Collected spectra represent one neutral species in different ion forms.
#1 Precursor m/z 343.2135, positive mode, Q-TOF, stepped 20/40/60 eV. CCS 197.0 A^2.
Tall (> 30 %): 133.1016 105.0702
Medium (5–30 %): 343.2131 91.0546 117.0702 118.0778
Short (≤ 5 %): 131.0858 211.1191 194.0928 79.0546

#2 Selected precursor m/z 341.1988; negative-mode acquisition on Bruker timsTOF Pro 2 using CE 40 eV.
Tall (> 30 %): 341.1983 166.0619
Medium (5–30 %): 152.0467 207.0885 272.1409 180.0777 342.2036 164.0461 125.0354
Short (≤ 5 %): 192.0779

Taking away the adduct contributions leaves 342.2062 from 343.2135 as [M+H]+; 342.2061 from 341.1988 as [M-H]-.
Formula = C19H26N4O2
Fragments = from the [M+H]+ precursor, 133.1016 C10H13+, 118.0778 C9H10+, 117.0702 C9H9+, 105.0702 C8H9+, 91.0546 C7H7+
Smiles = CC(C)c1ccc(CN2CCN(c3cc(=O)n(C)c(=O)[nH]3)CC2)cc1
